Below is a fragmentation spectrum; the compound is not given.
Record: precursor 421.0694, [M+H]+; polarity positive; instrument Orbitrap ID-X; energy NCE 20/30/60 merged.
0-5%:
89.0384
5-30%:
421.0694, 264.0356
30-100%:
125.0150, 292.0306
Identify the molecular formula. C19H15ClF2N4OS
Best-matching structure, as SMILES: O=C(CSc1cc(NCc2ccc(Cl)cc2)ncn1)Nc1cc(F)ccc1F
